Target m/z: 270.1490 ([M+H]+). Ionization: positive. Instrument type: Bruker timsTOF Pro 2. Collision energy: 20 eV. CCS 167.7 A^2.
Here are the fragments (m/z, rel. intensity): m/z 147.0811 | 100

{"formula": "C17H19NO2", "smiles": "OCc1cccc(NCCc2ccc3c(c2)CCO3)c1"}
